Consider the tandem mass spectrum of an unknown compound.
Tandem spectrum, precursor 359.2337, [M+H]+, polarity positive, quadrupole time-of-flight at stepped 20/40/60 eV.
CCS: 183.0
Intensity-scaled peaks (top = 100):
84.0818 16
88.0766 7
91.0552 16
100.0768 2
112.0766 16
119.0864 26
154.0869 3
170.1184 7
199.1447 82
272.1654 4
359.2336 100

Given [M+H]+, one obtains M = 359.2337 - 1.0073 = 358.2264 Da.
formula_candidates=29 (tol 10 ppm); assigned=C21H30N2O3; error=+2.2 ppm; rdbe=8
Interpretation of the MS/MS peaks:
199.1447 C10H19N2O2+, loss of C11H12O
119.0864 C9H11+, loss of C12H20N2O3
112.0766 C6H10NO+, loss of C15H21NO2
88.0766 C4H10NO+, loss of C17H21NO2
84.0818 C5H10N+, loss of C16H21NO3; tetrahydropyridinium (piperidine type)
Possible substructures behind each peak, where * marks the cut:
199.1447 *N1CCCC(C(=O)N2CCOCC2)C1
119.0864 *C(C)(C)c1ccccc1
88.0766 *N1CCOCC1
84.0818 *C1CCCN(*)C1
Solution: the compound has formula C21H30N2O3 and SMILES CC(C)(CC(=O)N1CCCC(C(=O)N2CCOCC2)C1)c1ccccc1.
